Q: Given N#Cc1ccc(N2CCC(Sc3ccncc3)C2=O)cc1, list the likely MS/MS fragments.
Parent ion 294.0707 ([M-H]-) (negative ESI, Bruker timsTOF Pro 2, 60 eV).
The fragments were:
intense: 110.007 [C5H4NS-]	136.023 [C7H6NS-]. moderate: 78.034 [C5H4N-]	102.035 [C7H4N-]	104.050 [C7H6N-]	104.053	118.031 [C7H4NO-]	118.036. faint: 78.039	134.008 [C7H4NS-].
